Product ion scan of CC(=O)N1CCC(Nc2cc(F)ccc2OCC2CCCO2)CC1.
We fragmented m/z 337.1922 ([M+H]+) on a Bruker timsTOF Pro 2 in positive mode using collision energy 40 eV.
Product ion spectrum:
m/z 72.044, 6 / 84.081, 100 / 126.092, 32 / 140.051, 10 / 224.108, 3
CCS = 174.0
